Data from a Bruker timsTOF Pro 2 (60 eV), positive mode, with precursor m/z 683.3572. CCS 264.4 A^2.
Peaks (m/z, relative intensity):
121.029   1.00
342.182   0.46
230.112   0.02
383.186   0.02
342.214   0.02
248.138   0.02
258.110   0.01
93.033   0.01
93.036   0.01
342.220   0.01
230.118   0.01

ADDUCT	[2M+H]+
FORMULA	C19H23N3O3
SMILES	CC(C)c1noc(C23CCCC2CN(C(=O)c2cccc(O)c2)C3)n1
